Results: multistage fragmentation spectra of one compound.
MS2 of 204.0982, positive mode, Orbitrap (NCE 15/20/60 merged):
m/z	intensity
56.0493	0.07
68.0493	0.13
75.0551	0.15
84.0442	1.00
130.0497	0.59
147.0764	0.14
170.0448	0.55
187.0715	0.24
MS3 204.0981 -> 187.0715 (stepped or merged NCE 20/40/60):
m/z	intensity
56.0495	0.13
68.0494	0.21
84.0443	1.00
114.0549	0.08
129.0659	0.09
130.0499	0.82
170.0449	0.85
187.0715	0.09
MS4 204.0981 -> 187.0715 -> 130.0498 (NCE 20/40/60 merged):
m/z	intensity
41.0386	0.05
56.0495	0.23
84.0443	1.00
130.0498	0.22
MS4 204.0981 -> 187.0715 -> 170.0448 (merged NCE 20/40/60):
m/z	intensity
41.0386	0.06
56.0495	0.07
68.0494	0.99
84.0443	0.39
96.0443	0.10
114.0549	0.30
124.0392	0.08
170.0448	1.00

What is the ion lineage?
C7H14N3O4+ -(H3N)-> C7H11N2O4+ -(C2H3NO)-> C5H8NO3+
C7H14N3O4+ -(H3N)-> C7H11N2O4+ -(H3N)-> C7H8NO4+
Precursor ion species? [M+H]+. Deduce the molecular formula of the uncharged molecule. C7H13N3O4. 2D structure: NCC(=O)NC(CCC(N)=O)C(=O)O. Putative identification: Glycyl-l-glutamine.
